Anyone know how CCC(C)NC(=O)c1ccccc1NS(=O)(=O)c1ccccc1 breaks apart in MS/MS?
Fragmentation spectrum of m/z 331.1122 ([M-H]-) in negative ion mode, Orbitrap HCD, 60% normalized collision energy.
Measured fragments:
168.081 = 1.00
141.001 = 0.57 [C6H5O2S-]
92.050 = 0.52 [C6H6N-]
232.043 = 0.35 [C12H10NO2S-]
91.042 = 0.28 [C6H5N-]
166.065 = 0.25
331.111 = 0.17 [C17H19N2O3S-]
93.034 = 0.16
191.118 = 0.10 [C11H15N2O-]
155.004 = 0.07 [C6H5NO2S-]
275.049 = 0.05 [C13H11N2O3S-]
63.962 = 0.05 [O2S-]
156.012 = 0.04 [C6H6NO2S-]
230.027 = 0.03 [C12H8NO2S-]
257.038 = 0.03 [C13H9N2O2S-]
41.998 = 0.02 [CNO-]
